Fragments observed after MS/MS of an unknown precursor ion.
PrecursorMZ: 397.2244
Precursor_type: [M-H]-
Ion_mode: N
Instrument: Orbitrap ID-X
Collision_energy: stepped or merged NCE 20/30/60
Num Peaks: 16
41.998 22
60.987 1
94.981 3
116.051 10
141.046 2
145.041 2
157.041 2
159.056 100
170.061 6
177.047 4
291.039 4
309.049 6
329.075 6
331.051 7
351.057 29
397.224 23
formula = C22H30N4O3
smiles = C1CN(C(=O)CCNC(=O)c2cc3ccccc3[nH]2)CCC1N1CCC(C)(O)C1
